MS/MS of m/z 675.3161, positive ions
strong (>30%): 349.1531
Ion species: [2M+Na]+
Molecular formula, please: C19H22N2O3
For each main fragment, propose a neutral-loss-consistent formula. 349.1531 C19H22N2NaO3+
Unsaturation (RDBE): 10
MS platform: Bruker timsTOF Pro 2
CE: 60 eV
CCS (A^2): 269.0
